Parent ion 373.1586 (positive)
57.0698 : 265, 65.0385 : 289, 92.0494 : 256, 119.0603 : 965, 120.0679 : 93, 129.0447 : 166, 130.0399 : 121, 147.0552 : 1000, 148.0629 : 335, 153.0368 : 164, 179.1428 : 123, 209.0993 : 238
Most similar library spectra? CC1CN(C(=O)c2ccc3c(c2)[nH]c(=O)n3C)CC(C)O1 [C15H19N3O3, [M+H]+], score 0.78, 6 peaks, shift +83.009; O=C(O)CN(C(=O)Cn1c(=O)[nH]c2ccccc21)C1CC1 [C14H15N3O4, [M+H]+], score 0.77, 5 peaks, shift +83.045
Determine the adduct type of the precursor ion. [M+H]+
Elemental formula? C20H24N2O3S
Formula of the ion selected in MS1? C20H25N2O3S+
Peak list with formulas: 209.0993 C12H17OS+; 153.0368 C8H9OS+; 148.0629 C8H8N2O+; 147.0552 C8H7N2O+; 129.0447 C8H5N2+; 119.0603 C7H7N2+; 92.0494 C6H6N+; 57.0698 C4H9+
Top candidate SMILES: Cc1cc(C(C)(C)C)cc(C)c1S(=O)(=O)N1CC(=O)Nc2ccccc21
Annotated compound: 4-(4-tert-butyl-2,6-dimethylphenyl)sulfonyl-1,3-dihydroquinoxalin-2-one
MS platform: Orbitrap ID-X, MSn scans merged into one pseudo-MS2
CE: merged NCE 15/20/40/60
